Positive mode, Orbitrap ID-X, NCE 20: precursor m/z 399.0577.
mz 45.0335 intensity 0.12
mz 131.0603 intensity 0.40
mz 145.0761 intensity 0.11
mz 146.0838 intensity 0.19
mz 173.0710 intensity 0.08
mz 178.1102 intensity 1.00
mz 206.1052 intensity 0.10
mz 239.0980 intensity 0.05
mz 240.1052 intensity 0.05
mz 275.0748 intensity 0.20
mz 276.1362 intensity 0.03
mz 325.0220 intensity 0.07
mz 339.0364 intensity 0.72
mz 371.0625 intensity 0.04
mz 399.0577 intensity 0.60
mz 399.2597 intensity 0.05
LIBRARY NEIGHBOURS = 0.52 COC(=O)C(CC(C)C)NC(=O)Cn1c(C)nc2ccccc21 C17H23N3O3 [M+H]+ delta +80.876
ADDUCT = [M+H]+
NEUTRAL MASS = 398.0503
FORMULA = C17H16ClFN2O4S
SMILES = COCC(=O)N1CCc2c(NS(=O)(=O)c3cc(F)ccc3Cl)cccc21
